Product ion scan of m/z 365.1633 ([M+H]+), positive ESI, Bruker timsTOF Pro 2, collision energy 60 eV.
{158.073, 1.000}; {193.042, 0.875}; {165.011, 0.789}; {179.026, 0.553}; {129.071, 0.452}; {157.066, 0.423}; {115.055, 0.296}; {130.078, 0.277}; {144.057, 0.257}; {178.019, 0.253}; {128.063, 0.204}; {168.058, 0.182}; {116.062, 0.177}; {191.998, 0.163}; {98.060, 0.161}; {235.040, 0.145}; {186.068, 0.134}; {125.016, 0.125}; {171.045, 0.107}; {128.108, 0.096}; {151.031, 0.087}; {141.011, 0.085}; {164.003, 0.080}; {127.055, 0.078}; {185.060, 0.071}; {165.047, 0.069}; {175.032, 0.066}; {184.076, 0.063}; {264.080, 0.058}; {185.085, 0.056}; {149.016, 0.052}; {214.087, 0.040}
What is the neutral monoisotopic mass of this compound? 364.1554. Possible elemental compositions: C19H25ClN2O3 (+1.8 ppm), C14H26Cl2N6O (+4.1 ppm), C13H20N10OS (+4.9 ppm); 80 CHNOPSFCl formulas within 10 ppm. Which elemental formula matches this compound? C19H25ClN2O3. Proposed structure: N1(CCNC(=O)C2CC23CCOc2ccc(Cl)cc23)CCOCC1C.
